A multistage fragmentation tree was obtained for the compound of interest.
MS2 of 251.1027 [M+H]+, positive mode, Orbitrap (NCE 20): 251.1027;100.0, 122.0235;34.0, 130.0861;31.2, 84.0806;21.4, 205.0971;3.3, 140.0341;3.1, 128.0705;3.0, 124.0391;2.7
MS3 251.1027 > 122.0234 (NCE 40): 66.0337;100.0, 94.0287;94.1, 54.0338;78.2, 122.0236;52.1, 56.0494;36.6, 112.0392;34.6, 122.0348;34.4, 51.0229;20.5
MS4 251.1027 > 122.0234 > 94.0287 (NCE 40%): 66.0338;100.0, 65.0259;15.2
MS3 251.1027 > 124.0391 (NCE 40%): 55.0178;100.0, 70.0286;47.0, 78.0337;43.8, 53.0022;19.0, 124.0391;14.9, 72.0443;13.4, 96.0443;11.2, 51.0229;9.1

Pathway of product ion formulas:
C12H15N2O4+ -(C6H11NO2)-> C6H4NO2+ -(CO)-> C5H4NO+
C12H15N2O4+ -(C6H9NO2)-> C6H6NO2+
{"formula": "C12H14N2O4", "smiles": "c1cc(C(=O)N2CCCCC2C(=O)O)c[nH]c1=O"}
